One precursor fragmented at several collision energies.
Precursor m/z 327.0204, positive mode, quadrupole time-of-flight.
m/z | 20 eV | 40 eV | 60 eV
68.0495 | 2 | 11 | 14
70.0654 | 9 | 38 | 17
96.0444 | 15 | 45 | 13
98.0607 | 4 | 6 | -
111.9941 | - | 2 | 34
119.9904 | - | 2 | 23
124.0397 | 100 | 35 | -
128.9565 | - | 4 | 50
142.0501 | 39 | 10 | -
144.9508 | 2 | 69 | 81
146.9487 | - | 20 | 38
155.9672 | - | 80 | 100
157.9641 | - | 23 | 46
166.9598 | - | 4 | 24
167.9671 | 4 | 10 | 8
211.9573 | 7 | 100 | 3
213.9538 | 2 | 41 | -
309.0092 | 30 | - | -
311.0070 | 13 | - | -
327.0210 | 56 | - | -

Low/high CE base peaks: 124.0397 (C6H6NO2+) / 155.9672 (C6H3ClNS+).
- Which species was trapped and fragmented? [M+H]+
- Determine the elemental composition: C13H11ClN2O4S
- Annotated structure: s1c(Cl)ccc1-c1cc(C(=O)N2CCC(C(=O)O)C2)no1
